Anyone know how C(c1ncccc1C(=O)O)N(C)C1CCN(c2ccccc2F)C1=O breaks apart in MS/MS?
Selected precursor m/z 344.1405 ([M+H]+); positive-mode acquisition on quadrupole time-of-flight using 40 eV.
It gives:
mz	relative abundance
72.082	43
92.050	37
93.058	37
108.045	88
120.045	54
122.041	101
124.057	440
136.041	646
147.056	53
149.072	349
149.108	68
165.067	39
178.067	236
190.091	47
193.078	220
193.098	999
193.114	211
207.094	74
208.101	108
221.110	211
